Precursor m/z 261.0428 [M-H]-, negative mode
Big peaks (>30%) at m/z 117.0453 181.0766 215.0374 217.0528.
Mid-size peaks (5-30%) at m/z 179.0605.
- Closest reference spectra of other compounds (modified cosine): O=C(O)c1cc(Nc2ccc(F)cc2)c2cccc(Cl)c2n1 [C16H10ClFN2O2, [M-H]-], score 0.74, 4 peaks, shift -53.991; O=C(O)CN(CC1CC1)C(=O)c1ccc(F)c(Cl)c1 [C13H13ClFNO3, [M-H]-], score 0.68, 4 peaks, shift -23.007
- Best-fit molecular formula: C13H11ClN2O2
- List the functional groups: carboxylic acid; aniline nitrogen; benzene ring; pyridine; aryl chloride
- Putative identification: Clonixin
- Assigned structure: Cc1c(Cl)cccc1Nc1ncccc1C(=O)O
- Instrument: Orbitrap ID-X
- Collision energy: NCE 60
